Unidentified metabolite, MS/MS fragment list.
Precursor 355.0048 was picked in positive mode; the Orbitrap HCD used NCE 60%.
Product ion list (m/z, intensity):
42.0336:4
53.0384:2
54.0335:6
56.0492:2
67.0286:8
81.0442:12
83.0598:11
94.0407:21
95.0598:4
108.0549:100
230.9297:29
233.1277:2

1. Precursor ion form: [M+H]+
2. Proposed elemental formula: C12H11IN4O
3. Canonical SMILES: c1ccc(I)c(C(=O)NN=Cc2ccnn2C)c1
